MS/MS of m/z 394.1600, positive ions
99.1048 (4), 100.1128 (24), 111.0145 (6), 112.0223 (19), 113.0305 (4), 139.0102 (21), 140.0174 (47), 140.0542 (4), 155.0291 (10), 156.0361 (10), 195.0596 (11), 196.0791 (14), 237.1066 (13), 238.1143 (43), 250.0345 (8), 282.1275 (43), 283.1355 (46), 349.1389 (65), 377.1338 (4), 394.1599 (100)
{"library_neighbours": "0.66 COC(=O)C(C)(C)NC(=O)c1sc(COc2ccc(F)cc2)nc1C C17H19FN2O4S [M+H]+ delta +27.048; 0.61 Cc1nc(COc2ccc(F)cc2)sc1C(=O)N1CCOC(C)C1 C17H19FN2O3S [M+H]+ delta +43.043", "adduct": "[M+H]+", "candidate_formulas": "C19H24FN3O3S (+1.2 ppm), C11H20F5N7O3 (-5.2 ppm), C19H19N7O3 (-5.6 ppm), C17H23F4N3OS (+7.4 ppm), C15H20FN9OS (+8.1 ppm); 116 CHNOPSFCl formulas within 10 ppm", "formula": "C19H24FN3O3S", "fragments": "377.1338 C19H22FN2O3S+, 349.1389 C18H22FN2O2S+, 282.1275 C13H20N3O2S+, 250.0345 C12H9FNO2S+, 100.1128 C6H14N+, 99.1048 C6H13N+", "smiles": "CCC(NC(=O)c1sc(COc2ccc(F)cc2)nc1C)(C(N)=O)C(C)C", "instrument": "Bruker timsTOF Pro 2", "collision_energy": "stepped 20/40/60 eV", "ccs": "200.8"}
